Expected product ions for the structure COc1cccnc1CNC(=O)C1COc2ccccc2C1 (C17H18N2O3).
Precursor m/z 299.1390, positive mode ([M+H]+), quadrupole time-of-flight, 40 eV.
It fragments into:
Strong, 30-100%	92.050 / 105.070 / 122.061 / 133.065
Medium, 5-30%	139.088
Weak, 0-5%	65.039 / 77.038 / 79.054 / 103.054
